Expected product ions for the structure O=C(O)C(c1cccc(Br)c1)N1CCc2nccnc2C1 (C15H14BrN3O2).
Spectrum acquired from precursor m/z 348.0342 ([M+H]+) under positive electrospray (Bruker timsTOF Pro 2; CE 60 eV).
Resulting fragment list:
77.039 12
78.046 38
106.042 12
107.061 25
119.060 3
134.037 100
134.072 3
136.088 8
168.965 5
CCS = 171.5
